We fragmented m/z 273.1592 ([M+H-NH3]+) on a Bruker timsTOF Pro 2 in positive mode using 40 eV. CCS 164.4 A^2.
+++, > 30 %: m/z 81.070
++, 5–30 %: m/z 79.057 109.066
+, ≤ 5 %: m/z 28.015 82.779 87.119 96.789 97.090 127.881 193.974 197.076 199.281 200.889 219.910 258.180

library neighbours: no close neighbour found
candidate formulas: C11H24ClN7 (+1.0 ppm), C16H23N3O2 (-1.9 ppm), C11H23F4N3O (+2.6 ppm), C14H28NO3P (-7.6 ppm); 10 CHNOPSFCl formulas within 10 ppm
formula: C16H23N3O2
groups: amide, pyridine
smiles: CC(C)c1ccc(C(=O)NC2CCCCC2C(N)=O)nc1
